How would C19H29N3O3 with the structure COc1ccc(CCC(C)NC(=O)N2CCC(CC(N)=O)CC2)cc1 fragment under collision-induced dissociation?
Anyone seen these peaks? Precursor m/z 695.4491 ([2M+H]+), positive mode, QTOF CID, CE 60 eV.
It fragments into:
82.0649:13 83.0504:2 121.0648:6 124.0783:2 126.0919:87 143.1179:100 152.0708:14 169.0975:31
CCS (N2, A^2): 259.3
